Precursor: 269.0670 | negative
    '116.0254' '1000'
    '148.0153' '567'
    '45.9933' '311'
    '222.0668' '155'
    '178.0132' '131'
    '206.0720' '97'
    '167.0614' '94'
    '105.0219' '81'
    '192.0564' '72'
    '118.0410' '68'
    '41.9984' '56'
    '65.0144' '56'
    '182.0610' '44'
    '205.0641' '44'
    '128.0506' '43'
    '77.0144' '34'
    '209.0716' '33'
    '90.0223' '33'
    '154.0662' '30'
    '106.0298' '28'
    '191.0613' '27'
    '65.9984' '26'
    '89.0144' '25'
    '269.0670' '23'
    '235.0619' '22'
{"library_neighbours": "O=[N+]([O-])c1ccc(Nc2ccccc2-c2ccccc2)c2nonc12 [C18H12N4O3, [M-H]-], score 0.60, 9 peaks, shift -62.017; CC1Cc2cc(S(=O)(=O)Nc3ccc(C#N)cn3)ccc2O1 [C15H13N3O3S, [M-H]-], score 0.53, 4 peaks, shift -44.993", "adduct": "[M-H]-", "neutral_mass": "270.0753", "formula": "C13H10N4O3", "fragments": "222.0668 C13H8N3O-; 206.0720 C13H8N3-; 205.0641 C13H7N3-; 178.0132 C6H2N4O3-; 148.0153 C6H2N3O2-; 118.0410 C6H4N3-; 116.0254 C6H2N3-; 45.9933 NO2-", "class": "Organoheterocyclic compounds / Benzoxadiazoles", "smiles": "O=[N+]([O-])c1ccc(NCc2ccccc2)c2nonc12", "instrument": "Orbitrap ID-X", "collision_energy": "NCE 30"}
